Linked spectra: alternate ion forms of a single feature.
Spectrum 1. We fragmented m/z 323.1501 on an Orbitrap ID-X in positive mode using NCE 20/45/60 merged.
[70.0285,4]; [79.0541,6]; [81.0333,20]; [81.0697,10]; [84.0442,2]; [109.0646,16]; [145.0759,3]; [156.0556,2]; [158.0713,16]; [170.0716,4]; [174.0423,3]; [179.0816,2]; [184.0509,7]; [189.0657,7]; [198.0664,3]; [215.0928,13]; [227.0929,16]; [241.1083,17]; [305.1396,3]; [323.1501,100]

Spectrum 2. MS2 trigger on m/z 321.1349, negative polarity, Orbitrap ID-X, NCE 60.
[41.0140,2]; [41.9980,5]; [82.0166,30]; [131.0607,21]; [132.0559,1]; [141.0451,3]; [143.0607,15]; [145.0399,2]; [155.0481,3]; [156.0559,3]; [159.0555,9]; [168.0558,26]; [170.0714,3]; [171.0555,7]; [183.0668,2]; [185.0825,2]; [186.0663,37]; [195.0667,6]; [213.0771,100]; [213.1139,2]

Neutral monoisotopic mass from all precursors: 322.1428 from 323.1501 as [M+H]+, 322.1422 from 321.1349 as [M-H]-.
Question: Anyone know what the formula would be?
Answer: C18H18N4O2
Question: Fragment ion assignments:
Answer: from the [M+H]+ precursor, 241.1083 C13H13N4O+; 227.0929 C12H11N4O+; 158.0713 C9H8N3+; 109.0646 C7H9O+; 81.0333 C5H5O+
Question: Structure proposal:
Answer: OC1=C(c2nc3ccccc3[nH]2)C(=N)N(C(C)Cc2ccco2)C1
